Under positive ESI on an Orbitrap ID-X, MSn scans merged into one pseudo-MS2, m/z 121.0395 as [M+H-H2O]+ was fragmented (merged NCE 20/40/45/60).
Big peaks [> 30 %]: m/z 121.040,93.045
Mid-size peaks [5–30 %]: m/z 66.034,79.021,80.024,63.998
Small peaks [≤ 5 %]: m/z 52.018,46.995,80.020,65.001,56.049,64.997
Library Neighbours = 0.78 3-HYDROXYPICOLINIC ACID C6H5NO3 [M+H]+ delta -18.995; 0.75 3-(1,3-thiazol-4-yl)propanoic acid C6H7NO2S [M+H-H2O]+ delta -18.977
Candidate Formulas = C6H6N2O2 (-1.0 ppm)
Formula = C6H6N2O2
Class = Imidazoles
Name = urocanic acid
Smiles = c1nc[nH]c1C=CC(=O)O
Reported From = Homo sapiens
